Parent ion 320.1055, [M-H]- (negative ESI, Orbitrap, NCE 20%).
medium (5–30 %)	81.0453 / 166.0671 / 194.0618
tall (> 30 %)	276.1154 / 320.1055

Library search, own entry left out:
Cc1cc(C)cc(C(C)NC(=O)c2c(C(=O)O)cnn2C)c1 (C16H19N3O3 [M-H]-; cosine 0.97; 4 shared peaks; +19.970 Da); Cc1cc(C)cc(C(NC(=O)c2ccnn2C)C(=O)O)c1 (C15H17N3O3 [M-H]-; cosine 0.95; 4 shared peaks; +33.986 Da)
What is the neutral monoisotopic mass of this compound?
321.1125
Elemental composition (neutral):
C15H16FN3O4
What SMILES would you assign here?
COc1ccc(C(C)NC(=O)c2c(C(=O)O)cnn2C)cc1F
